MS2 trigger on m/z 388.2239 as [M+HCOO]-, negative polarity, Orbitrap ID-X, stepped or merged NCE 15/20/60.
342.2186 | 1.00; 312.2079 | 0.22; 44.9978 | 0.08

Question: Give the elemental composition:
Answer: C20H29N3O2
Question: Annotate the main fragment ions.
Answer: 342.2186 C20H28N3O2-, 312.2079 C19H26N3O-
Question: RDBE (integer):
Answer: 8
Question: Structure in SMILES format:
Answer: CN(CC12CC3CC(CC(C3)C1)C2)C(=O)c1cn[nH]c1C1CCOC1
